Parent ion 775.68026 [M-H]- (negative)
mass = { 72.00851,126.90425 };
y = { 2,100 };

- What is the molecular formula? C15H11I4NO4
- Which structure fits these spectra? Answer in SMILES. Ic1cc(CC(N)C(=O)O)cc(I)c1Oc1cc(I)c(O)c(I)c1
- Compound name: L-thyroxine
- Detected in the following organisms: Homo sapiens
- MS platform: Orbitrap ID-X
- Energy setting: NCE 20/30/60 merged
